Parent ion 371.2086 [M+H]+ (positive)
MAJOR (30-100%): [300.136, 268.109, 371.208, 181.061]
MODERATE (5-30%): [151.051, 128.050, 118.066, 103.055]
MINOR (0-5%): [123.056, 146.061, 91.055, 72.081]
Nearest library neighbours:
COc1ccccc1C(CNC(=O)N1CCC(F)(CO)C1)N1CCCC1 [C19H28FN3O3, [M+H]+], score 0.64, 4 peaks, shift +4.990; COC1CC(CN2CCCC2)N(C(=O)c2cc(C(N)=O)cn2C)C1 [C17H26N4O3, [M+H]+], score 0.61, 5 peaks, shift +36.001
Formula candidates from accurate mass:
C17H33ClF2N2S (-2.1 ppm), C20H26N4O3 (+2.2 ppm), C13H31FN6OS2 (+7.7 ppm), C10H30N10OS2 (-8.7 ppm); 56 CHNOPSFCl formulas within 10 ppm
Which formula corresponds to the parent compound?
C20H26N4O3
Label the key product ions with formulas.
300.136 C16H18N3O3+, 268.109 C15H14N3O2+, 181.061 C8H9N2O3+
Telltale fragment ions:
91.055 = benzyl/tropylium
Sum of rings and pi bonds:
10
Functional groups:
amide; methoxy; tertiary amine; benzene ring; pyrrolidine
Connectivity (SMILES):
COCCn1nc(C(=O)NCC(c2ccccc2)N2CCCC2)ccc1=O
MS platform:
Bruker timsTOF Pro 2
Energy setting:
stepped 20/40/60 eV
CCS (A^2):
191.6
